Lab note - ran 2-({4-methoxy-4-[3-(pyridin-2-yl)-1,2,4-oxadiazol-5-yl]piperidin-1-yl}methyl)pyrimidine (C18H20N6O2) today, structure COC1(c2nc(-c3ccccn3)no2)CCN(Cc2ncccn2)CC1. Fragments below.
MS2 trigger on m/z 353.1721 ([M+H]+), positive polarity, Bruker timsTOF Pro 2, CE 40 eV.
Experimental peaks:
m/e  Intensity  Ion
78.0351  7  C5H4N+
93.0459  2  C5H5N2+
94.0537  10  C5H6N2+
122.0720  100  C6H8N3+
144.0692  3  C9H8N2+
145.0771  5  C9H9N2+
155.0611  2  C10H7N2+
157.0767  4  C10H9N2+
172.0875  28  C10H10N3+
174.1037  10  C10H12N3+
182.0719  2  C11H8N3+
200.0835  23  C11H10N3O+
Ion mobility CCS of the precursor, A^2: 187.9
